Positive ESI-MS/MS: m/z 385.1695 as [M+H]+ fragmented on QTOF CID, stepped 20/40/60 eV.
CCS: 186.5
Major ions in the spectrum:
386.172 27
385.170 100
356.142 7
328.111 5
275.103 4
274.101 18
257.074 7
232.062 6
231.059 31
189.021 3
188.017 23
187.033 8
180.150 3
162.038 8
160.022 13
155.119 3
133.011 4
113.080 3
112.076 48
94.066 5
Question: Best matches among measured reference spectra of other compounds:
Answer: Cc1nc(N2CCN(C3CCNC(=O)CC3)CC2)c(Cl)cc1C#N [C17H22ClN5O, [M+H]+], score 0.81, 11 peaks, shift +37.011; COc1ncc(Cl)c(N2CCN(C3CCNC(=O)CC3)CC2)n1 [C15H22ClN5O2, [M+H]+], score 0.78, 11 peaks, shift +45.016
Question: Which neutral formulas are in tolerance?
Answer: C21H30Cl2O2 (-0.2 ppm), C20H24N4O2S (+0.6 ppm), C17H22F6N2O (-3.7 ppm); 98 CHNOPSFCl formulas within 10 ppm
Question: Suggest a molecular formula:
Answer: C20H24N4O2S
Question: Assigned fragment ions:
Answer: 231.059 C12H11N2OS+, 188.017 C10H6NOS+, 112.076 C6H10NO+
Question: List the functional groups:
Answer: amide, lactam, tertiary amine, benzene ring, piperazine, thiazole
Question: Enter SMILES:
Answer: C1CN(C(=O)c2nc(-c3ccccc3)cs2)CCN1C1CCNC(=O)CC1
